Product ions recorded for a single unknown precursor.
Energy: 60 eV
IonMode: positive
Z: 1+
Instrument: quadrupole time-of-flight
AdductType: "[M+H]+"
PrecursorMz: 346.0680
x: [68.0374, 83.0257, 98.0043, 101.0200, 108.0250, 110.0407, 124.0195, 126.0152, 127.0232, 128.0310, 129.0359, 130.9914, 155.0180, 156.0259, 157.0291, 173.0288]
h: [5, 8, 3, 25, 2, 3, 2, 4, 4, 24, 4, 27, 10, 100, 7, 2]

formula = C13H13F2N3O4S
smiles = CC(C)n1cc(S(=O)(=O)Nc2cc(F)c(C(=O)O)c(F)c2)cn1
name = 2,6-difluoro-4-[1-(propan-2-yl)-1H-pyrazole-4-sulfonamido]benzoic acid
